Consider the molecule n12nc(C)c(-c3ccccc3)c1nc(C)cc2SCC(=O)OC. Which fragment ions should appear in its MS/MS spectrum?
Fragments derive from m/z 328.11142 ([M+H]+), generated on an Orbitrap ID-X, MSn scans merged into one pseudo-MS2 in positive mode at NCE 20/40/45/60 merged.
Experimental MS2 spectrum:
328.11070|100 "C17H18N3O2S+"
268.09033|40 "C15H14N3S+"
255.08246|15
252.07140|6 "C15H12N2S+"
251.06371|14 "C15H11N2S+"
237.12609|18
226.06853|15
